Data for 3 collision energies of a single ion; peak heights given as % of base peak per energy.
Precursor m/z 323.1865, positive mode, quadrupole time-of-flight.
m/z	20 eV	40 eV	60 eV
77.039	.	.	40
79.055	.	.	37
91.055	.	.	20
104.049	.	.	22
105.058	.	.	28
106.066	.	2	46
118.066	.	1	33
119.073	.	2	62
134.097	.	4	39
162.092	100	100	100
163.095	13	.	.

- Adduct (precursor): [M+H]+
- Annotate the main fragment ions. 162.092 C10H12NO+; 134.097 C9H12N+; 119.073 C8H9N+; 118.066 C8H8N+; 106.066 C7H8N+; 105.058 C7H7N+; 104.049 C7H6N+; 91.055 C7H7+
- What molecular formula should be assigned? C19H22N4O
- Structure, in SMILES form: CCN(C)c1ccc(C(=O)N(CCC#N)Cc2ccccn2)cc1
